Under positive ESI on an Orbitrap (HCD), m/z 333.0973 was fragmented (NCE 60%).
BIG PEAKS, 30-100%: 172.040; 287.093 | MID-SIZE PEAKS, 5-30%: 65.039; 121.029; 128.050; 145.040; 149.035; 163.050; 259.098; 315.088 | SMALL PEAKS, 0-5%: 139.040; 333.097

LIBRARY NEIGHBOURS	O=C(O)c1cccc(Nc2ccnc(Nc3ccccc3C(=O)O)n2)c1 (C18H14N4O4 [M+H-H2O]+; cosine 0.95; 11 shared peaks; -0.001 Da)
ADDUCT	[M+H-H2O]+
FORMULA	C18H14N4O4
PRECURSOR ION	C18H13N4O3+
NEUTRAL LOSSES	H2O (water) to 315.088; CH2O2 (formic acid (or H2O + CO)) to 287.093
CLASS	Benzenoids > Benzene and substituted derivatives > Benzoic acids and derivatives
GROUPS	carboxylic acid, aniline nitrogen, benzene ring, pyrimidine
NAME	Bisanilinopyrimidine, 3q
SMILES	O=C(O)c1cccc(Nc2nccc(Nc3ccccc3C(=O)O)n2)c1
